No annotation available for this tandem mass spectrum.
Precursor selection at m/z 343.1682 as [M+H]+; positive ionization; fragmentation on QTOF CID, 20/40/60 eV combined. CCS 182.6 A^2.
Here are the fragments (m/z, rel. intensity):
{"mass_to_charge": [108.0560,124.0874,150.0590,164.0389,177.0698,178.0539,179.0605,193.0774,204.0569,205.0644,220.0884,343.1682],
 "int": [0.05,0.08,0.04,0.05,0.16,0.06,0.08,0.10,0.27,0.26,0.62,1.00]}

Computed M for [M+H]+: 343.1682 - 1.0073 = 342.1609
formula_candidates=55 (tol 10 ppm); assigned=C17H19FN6O; error=+1.4 ppm; rdbe=11
Explained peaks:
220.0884 C11H11FN3O+, loss of C6H9N3
204.0569 C10H7FN3O+, loss of C7H13N3
150.0590 C8H7FN2+, loss of C9H13N4O
124.0874 C6H10N3+, loss of C11H10FN3O
108.0560 C5H6N3+, loss of C12H14FN3O
Which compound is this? 7-fluoro-6-methoxy-4-[4-(5-methyl-1H-pyrazol-3-yl)piperazin-1-yl]quinazoline, C17H19FN6O, SMILES COc1cc2c(N3CCN(c4cc(C)[nH]n4)CC3)ncnc2cc1F.
